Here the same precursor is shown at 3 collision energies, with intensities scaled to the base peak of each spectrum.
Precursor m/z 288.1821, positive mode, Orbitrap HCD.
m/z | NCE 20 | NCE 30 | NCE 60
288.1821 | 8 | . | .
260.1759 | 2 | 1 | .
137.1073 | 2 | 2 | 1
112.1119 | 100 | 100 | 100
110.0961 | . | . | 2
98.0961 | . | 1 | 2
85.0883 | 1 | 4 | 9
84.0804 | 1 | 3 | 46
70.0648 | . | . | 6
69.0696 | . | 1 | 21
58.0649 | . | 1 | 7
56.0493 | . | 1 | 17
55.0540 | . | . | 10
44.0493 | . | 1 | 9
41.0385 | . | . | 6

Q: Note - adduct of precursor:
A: [M+H]+
Q: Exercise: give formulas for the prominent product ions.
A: 112.1119 C7H14N+; 84.0804 C5H10N+; 69.0696 C5H9+; 56.0493 C3H6N+; 55.0540 C4H7+
Q: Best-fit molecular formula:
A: C15H21N5O
Q: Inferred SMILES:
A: OCc1cccc(-c2cn(CCN3CCCCC3)nn2)n1
